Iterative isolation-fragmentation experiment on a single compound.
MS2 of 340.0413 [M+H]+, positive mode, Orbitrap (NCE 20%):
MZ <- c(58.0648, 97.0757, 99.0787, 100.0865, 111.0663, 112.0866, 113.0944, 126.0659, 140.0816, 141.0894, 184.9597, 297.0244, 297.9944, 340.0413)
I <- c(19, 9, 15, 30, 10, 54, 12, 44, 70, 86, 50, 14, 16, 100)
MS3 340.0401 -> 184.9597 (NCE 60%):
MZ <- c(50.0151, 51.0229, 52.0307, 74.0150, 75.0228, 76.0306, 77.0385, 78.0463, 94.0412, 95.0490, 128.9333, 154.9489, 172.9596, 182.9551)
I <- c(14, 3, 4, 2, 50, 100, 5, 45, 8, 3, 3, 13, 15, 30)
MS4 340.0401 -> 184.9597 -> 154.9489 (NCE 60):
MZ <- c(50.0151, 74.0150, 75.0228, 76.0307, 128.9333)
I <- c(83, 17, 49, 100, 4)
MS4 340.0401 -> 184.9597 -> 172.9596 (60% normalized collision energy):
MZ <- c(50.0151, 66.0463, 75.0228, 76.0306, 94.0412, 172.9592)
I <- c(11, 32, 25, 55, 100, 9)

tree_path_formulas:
C12H15BrN5O2+ -(C5H9N5O)-> C7H6BrO+ -(CH2O)-> C6H4Br+
C12H15BrN5O2+ -(C5H9N5O)-> C7H6BrO+ -(C)-> C6H6BrO+
{"formula": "C12H14BrN5O2", "smiles": "CCCn1nnnc1NC(=O)COc1ccc(Br)cc1", "name": "2-(4-bromophenoxy)-N-(1-propyl-1H-tetraazol-5-yl)acetamide"}
